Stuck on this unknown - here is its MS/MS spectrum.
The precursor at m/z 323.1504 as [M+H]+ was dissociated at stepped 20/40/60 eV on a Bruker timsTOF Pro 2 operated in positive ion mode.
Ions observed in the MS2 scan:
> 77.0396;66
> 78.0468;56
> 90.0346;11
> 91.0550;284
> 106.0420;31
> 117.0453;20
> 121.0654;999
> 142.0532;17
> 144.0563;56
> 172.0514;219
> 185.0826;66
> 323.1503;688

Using [M+H]+, the arithmetic 323.1504 - 1.0073 gives 322.1431 Da for M.
Formula: C18H18N4O2, +0.5 ppm, RDBE 12 (one of 37 candidates at 10 ppm).
Top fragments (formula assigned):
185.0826 C10H9N4+, loss of C8H10O2
172.0514 C9H6N3O+, loss of C9H13NO
144.0563 C8H6N3+, loss of C10H13NO2
121.0654 C8H9O+, loss of C10H10N4O
91.0550 C7H7+, loss of C11H12N4O2; benzyl/tropylium
78.0468 C6H6+, loss of C12H13N4O2
77.0396 C6H5+, loss of C12H14N4O2; phenyl
Fragments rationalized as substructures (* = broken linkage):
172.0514 *C(=O)c1ccc(-c2ncn[nH]2)cc1
144.0563 *c1ccc(-c2ncn[nH]2)cc1
121.0654 *Cc1cccc(OC)c1
91.0550 *Cc1cccc(*)c1
Match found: C18H18N4O2 / COc1cccc(CN(C)C(=O)c2ccc(-c3ncn[nH]3)cc2)c1
